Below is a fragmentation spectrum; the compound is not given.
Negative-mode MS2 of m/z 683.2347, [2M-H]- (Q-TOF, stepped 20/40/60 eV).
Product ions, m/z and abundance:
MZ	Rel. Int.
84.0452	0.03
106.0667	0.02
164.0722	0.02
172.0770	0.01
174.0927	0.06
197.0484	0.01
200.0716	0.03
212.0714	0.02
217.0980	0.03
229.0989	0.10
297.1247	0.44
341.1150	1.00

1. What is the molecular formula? C18H18N2O5
2. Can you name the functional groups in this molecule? carboxylic acid; amide; benzene ring; furan
3. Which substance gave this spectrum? 5-({[2-(N-methylcyclopropaneamido)phenyl]formamido}methyl)furan-2-carboxylic acid
4. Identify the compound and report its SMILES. CN(C(=O)C1CC1)c1ccccc1C(=O)NCc1ccc(C(=O)O)o1
